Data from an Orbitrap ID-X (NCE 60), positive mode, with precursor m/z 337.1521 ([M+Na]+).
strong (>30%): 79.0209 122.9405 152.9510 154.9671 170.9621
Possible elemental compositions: C16H24F2N2S (+0.2 ppm), C18H22N2O3 (-0.5 ppm), C10H26N4O5S (+1.6 ppm); 17 CHNOPSFCl formulas within 5 ppm. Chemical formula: C18H22N2O3.
